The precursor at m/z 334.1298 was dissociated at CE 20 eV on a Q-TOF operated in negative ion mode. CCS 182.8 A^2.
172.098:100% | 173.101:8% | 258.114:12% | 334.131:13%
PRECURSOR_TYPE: [M-H]-. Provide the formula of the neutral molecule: C17H21NO6. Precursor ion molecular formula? C17H20NO6-. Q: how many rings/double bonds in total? 8. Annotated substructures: carboxylic acid, amide, methoxy, benzene ring, piperidine. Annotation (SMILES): C(=O)(O)C1(COC)CCCN(C(=O)Cc2ccc3c(c2)OCO3)C1.
